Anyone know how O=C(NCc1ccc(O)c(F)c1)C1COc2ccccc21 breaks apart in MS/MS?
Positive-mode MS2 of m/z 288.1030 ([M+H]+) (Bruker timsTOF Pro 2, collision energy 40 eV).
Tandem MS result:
(77.039, 84) C6H5+
(91.055, 116) C7H7+
(105.034, 81)
(119.050, 250)
(125.041, 999) C7H6FO+
CCS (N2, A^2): 166.0
